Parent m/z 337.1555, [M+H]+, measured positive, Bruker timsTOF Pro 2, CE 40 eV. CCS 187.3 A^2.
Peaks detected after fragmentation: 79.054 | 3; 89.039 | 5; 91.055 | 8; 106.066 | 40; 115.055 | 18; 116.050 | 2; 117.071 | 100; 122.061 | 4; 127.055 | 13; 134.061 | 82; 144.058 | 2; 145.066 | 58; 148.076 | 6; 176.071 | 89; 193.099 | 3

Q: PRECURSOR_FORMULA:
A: C20H21N2O3+
Q: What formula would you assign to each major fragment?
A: 176.071 C10H10NO2+, 145.066 C10H9O+, 134.061 C8H8NO+, 117.071 C9H9+, 106.066 C7H8N+
Q: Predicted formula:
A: C20H20N2O3
Q: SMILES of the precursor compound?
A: CC(=O)NCc1ccc(C(=O)NCCc2cc3ccccc3o2)cc1
